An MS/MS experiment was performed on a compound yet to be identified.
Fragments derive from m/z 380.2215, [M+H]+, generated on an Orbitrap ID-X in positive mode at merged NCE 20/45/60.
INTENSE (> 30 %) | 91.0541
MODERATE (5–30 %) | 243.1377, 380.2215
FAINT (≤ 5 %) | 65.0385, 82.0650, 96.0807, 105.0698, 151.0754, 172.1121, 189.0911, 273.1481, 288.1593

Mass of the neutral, [M+H]+ basis: 380.2215 - 1.0073 = 379.2142 Da
Formula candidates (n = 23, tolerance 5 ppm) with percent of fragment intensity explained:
C19H30ClN5O +0.9 ppm, 100%
C18H30N5O2P +1.3 ppm, 100%
C24H29NO3 -1.4 ppm, 100%
Fragment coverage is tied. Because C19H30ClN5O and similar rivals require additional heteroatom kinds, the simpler C24H29NO3 is chosen (-1.4 ppm; RDBE 11).
Explaining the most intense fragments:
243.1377 C16H19O2+, loss of C8H11NO
151.0754 C9H11O2+, loss of C15H19NO
91.0541 C7H7+, loss of C17H23NO3; benzyl/tropylium
65.0385 C5H5+, loss of C19H25NO3
Superclass/class: Organoheterocyclic compounds > Piperidines > Benzylpiperidines
On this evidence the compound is donepezil (C24H29NO3), SMILES COc1cc2c(cc1OC)C(=O)C(CC1CCN(Cc3ccccc3)CC1)C2.
